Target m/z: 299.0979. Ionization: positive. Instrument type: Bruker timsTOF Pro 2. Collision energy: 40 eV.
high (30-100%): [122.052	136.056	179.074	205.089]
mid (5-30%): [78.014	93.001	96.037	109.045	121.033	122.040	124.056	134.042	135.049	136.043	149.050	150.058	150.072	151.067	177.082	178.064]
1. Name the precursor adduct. [M+H]+
2. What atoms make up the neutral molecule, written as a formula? C12H15FN4O2S
3. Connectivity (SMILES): n1c(-c2ccc(F)c(C)c2)nnn1CCS(=O)(=O)CC
